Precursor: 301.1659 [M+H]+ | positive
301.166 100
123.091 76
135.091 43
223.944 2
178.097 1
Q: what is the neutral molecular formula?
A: C16H20N4O2
Q: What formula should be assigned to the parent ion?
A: C16H21N4O2+
Q: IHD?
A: 9
Q: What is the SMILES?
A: Cn1nc2c(c1CNC(=O)c1noc3c1CCCC3)CCC2
Q: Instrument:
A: Orbitrap ID-X
Q: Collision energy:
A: NCE 20
